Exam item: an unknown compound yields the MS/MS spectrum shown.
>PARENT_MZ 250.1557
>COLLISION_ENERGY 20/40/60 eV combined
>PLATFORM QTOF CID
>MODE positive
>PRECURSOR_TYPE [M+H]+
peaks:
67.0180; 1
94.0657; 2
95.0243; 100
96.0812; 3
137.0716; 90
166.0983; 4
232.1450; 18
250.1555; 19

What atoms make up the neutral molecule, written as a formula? C13H19N3O2
Assigned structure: CC(C)n1ccc(C(=O)N2CC(O)C3(CC3)C2)n1
